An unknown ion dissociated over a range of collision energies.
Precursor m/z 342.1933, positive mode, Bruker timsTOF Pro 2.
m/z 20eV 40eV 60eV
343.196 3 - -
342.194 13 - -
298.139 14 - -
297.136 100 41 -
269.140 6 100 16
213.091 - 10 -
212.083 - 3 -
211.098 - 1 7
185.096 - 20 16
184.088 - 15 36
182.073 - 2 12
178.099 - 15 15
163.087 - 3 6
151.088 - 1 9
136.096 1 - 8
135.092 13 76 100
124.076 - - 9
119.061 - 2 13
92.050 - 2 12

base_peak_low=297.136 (C16H17N4O2+); base_peak_high=135.092 (C8H11N2+)
1. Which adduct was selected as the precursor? [M+H]+
2. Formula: C18H23N5O2
3. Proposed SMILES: CN(C)C(C(=O)Nc1ccc(N2CCOCC2)cn1)c1cccnc1
